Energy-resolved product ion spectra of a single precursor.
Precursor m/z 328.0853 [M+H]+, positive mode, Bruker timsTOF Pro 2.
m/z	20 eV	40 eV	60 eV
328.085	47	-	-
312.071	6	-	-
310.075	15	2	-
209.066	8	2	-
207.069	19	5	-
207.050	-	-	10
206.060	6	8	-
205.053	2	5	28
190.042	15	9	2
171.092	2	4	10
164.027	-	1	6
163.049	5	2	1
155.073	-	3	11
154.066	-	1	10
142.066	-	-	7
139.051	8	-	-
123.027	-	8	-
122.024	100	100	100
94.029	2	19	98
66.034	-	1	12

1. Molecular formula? C17H14ClN3O2
2. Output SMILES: O=C(c1cccnc1O)N1CCn2c(cc3ccc(Cl)cc32)C1
